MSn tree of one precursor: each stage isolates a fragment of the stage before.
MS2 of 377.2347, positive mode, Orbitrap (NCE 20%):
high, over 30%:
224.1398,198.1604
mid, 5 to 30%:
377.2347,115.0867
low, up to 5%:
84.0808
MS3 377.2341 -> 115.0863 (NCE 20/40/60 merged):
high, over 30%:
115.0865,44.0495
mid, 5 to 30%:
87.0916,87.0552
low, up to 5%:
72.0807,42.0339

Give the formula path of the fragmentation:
C20H30FN4O2+ -(C15H19FN2O)-> C5H11N2O+
- Fragmented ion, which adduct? [M+H]+
- Molecular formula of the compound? C20H29FN4O2
- What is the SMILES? CCN1CCN(C2CCN(C(=O)NC(C)Cc3ccccc3F)CC2)C1=O
